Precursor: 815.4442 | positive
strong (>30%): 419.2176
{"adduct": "[2M+Na]+", "formula": "C21H28N6O2", "fragments": "419.2176 C21H28N6NaO2+", "instrument": "Bruker timsTOF Pro 2", "collision_energy": "40 eV", "ccs": "275.1"}
